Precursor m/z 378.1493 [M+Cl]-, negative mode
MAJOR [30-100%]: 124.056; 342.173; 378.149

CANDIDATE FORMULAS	C17H26FNO5 (+1.2 ppm), C14H27F2NO6 (-2.2 ppm), C18H22FN5O (-2.7 ppm), C11H27FN5O4P (+4.2 ppm); 19 CHNOPSFCl formulas within 5 ppm
FORMULA	C18H22FN5O
PRECURSOR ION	C18H22ClFN5O-
FRAGMENTS	342.173 C18H21FN5O-, 124.056 C7H7FN-
SMILES	Cc1ccc(NC(=O)Nc2c(C)nc(N3CCCC3)nc2C)cc1F
INSTRUMENT	Orbitrap ID-X
COLLISION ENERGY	NCE 15/20/60 merged
